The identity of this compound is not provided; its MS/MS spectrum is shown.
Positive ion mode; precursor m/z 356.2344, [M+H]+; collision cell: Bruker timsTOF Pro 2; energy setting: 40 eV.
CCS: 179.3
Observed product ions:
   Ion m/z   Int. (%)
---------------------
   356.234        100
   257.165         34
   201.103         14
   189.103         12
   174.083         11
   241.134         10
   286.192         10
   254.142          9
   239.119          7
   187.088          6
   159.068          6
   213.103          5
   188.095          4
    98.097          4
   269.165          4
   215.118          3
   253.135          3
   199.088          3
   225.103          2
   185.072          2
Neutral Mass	355.2260
Precursor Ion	C21H30N3O2+
Fragments	286.192 C17H24N3O+, 257.165 C16H21N2O+, 254.142 C16H18N2O+, 241.134 C15H17N2O+, 239.119 C15H15N2O+, 201.103 C12H13N2O+, 189.103 C11H13N2O+, 187.088 C11H11N2O+
Formula	C21H29N3O2
Rdbe	9
Groups	amide, methoxy, aniline nitrogen, benzene ring, pyridine, piperidine
Smiles	C1CC(CNC(=O)CCC)CN(c2c(C)cnc3c(OC)cccc23)C1
